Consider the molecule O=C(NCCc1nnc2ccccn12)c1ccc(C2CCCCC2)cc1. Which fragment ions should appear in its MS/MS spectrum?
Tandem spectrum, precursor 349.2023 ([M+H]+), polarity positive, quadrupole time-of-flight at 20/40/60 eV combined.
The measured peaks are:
{(91.0548, 11), (93.0452, 9), (146.0719, 46), (187.1128, 91), (331.1930, 5), (349.2033, 100)}
Collision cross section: 192.6
